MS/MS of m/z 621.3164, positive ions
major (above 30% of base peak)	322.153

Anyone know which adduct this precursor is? [2M+Na]+
Exact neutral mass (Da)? 299.1634
Formula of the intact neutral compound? C17H21N3O2
Which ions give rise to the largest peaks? 322.153 C17H21N3NaO2+
Instrument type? Bruker timsTOF Pro 2
Energy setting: 20/40/60 eV combined
CCS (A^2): 237.1
